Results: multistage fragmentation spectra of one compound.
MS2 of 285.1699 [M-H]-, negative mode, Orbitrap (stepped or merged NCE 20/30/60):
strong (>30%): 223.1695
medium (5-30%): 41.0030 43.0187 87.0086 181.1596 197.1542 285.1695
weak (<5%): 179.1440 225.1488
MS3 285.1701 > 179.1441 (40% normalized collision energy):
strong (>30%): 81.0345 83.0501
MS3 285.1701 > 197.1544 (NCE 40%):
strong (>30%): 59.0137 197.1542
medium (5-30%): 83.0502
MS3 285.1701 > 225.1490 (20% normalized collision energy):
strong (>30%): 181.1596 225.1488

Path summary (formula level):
C15H25O5- -(C3H6O4)-> C12H19O-
C15H25O5- -(C3H4O3)-> C12H21O2-
C15H25O5- -(C2H4O2)-> C13H21O3-
{"formula": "C15H26O5", "class": "Fatty Acyls / Fatty acids and conjugates", "smiles": "CCCCCC=CCCCC(C(=O)O)C(O)CC(=O)O"}
